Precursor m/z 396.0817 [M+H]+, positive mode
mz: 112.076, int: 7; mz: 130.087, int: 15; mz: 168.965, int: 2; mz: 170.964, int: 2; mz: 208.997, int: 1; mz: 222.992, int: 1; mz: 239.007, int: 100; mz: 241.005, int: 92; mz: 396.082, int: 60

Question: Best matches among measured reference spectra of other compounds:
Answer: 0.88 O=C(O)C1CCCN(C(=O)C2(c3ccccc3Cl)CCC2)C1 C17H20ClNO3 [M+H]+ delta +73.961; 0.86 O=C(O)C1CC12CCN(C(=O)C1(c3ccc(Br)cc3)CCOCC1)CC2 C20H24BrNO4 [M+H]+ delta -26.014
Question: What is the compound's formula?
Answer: C18H22BrNO4
Question: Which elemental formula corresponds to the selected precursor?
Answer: C18H23BrNO4+
Question: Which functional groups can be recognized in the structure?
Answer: carboxylic acid, amide, benzene ring, piperidine, aryl bromide
Question: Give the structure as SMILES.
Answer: O=C(O)C1CCN(C(=O)C2(c3ccc(Br)cc3)CCOCC2)CC1
Question: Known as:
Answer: 1-[4-(4-bromophenyl)oxane-4-carbonyl]piperidine-4-carboxylic acid
Question: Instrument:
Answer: Bruker timsTOF Pro 2
Question: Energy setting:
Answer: 20 eV
Question: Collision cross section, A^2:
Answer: 180.8
